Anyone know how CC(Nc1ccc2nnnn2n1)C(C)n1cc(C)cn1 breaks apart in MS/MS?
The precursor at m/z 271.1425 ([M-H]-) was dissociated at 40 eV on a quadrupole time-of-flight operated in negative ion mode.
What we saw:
strong (>30%): 81.046 [C4H5N2-] 78.023
medium (5-30%): 92.026
CCS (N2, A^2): 166.6
